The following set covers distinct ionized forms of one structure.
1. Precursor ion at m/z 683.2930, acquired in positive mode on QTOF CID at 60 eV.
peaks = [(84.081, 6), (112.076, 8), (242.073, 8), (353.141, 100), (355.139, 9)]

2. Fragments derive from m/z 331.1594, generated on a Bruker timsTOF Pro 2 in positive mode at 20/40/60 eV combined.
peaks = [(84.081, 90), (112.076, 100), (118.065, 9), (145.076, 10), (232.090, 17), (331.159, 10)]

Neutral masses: 330.1519 from 683.2930 as [2M+Na]+; 330.1521 from 331.1594 as [M+H]+.
Q: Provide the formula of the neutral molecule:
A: C17H22N4OS
Q: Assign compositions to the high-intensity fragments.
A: from the [2M+Na]+ precursor, 353.141 C17H22N4NaOS+; 242.073 C11H13N3NaS+; 112.076 C6H10NO+; 84.081 C5H10N+
Q: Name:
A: 1-({[4-ethyl-5-(4-methylphenyl)-4H-1,2,4-triazol-3-yl]sulfanyl}methyl)piperidin-2-one
Q: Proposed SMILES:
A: CCn1c(SCN2CCCCC2=O)nnc1-c1ccc(C)cc1
